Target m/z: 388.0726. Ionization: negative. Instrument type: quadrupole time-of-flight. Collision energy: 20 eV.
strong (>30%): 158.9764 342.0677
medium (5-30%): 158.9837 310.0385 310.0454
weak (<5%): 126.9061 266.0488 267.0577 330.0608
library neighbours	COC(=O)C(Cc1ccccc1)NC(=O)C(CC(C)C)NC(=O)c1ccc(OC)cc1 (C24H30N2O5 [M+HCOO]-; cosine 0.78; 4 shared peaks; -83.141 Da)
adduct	[M+HCOO]-
formula	C16H19Cl2NO3
smiles	O=C(Cc1ccc(Cl)c(Cl)c1)NC1(C(=O)OC)CCCCC1
name	methyl 1-[2-(3,4-dichlorophenyl)acetamido]cyclohexane-1-carboxylate
